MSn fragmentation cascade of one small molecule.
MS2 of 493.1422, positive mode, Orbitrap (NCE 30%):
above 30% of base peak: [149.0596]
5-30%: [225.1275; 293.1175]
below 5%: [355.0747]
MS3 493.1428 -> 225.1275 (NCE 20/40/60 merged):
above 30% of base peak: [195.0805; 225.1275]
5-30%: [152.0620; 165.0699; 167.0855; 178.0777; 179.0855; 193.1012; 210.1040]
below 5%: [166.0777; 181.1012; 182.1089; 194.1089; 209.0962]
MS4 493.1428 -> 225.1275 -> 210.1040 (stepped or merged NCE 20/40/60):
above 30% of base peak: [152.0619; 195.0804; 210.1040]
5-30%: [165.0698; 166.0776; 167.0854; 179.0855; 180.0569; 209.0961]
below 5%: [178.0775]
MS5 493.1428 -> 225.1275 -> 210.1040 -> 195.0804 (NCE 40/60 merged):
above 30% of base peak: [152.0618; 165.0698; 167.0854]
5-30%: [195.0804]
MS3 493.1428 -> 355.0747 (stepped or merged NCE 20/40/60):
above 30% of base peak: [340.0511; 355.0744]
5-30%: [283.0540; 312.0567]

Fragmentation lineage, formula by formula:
C26H25N2O6S+ -(C10H8N2O5S)-> C16H17O+ -(CH3)-> C15H14O+ -(CH3)-> C14H11O+
C26H25N2O6S+ -(C8H10O2)-> C18H15N2O4S+
- Selected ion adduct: [M+H]+
- Molecular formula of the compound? C26H24N2O6S
- Give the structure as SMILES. COC(=O)c1sc(N2C(=O)C(=O)C(=C(O)c3ccc(OC)c(C)c3)C2c2ccc(C)cc2)nc1C
